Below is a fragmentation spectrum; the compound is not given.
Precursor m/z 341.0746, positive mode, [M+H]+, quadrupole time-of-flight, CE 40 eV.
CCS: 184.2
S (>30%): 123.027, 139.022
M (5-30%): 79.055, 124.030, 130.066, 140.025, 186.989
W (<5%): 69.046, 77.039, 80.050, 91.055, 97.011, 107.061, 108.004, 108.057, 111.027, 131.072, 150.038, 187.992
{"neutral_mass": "340.0664", "precursor_ion": "C13H17N4O3S2+", "fragments": "186.989 C7H7O2S2+; 123.027 C7H7S+; 111.027 C6H7S+; 79.055 C6H7+; 77.039 C6H5+", "diagnostic_ions": "77.039 = phenyl", "formula": "C13H16N4O3S2", "rdbe": "8", "groups": "alcohol, sulfonamide, thioether, benzene ring", "smiles": "CSc1ccc(S(=O)(=O)N2CC(n3cc(CO)nn3)C2)cc1", "name": "(1-{1-[4-(methylsulfanyl)benzenesulfonyl]azetidin-3-yl}-1H-1,2,3-triazol-4-yl)methanol"}
